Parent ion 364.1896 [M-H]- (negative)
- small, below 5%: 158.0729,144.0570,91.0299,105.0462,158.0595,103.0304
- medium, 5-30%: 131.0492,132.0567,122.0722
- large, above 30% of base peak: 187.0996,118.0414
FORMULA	C19H23N7O
PRECURSOR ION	C19H22N7O-
FRAGMENTS	187.0996 C10H11N4-; 158.0729 C9H8N3-; 132.0567 C7H6N3-; 122.0722 C6H8N3-; 118.0414 C6H4N3-
GROUPS	nitrile, urea, pyridine, piperazine, pyrazole
SMILES	c1(C#N)ccc(N2CCN(C(=O)Nc3cc(C4CC4)n(CC)n3)CC2)nc1
INSTRUMENT	Bruker timsTOF Pro 2
COLLISION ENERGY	40 eV
CCS	201.6
